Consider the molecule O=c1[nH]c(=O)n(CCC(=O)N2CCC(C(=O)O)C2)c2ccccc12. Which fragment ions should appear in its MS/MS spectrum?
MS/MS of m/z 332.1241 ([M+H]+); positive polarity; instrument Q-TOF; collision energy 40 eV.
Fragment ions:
<moz>98.060 110.060 116.071 132.045 146.024 152.071 163.051 170.081 175.051 189.066 217.062</moz>
<intensity>5 2 12 100 3 4 31 6 44 4 6</intensity>
<annotation>"C5H8NO+" "C6H8NO+" "C5H10NO2+" "C8H6NO+" "C8H4NO2+" "C8H10NO2+" "C8H7N2O2+" "C8H12NO3+" "C9H7N2O2+" "C10H9N2O2+" "C11H9N2O3+"</annotation>
